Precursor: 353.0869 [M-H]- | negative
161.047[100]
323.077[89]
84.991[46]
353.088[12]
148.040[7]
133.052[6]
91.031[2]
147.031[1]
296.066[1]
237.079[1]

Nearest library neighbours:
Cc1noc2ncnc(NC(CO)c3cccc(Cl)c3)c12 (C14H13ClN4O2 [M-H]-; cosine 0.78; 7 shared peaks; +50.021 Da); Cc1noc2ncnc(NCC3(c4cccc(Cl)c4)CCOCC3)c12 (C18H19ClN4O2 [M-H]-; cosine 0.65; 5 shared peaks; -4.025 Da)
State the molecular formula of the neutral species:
C15H13F3N4O3
Major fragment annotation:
323.077 C14H10F3N4O2-, 161.047 C7H5N4O-, 148.040 C8H6NO2-, 133.052 C6H5N4-, 84.991 CF3O-
Which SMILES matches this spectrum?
Cc1noc2ncnc(NC(CO)c3ccccc3OC(F)(F)F)c12
Which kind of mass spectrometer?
Bruker timsTOF Pro 2
Energy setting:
20/40/60 eV combined
CCS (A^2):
173.3
